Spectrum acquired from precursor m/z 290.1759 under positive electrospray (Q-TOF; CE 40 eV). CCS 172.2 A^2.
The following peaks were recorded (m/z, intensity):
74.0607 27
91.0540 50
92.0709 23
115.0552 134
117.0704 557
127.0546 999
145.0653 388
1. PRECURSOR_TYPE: [M+H]+
2. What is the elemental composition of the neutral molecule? C17H23NO3
3. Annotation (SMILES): C1(COCC(O)CNC(=O)C2CC2c2ccccc2)CC1
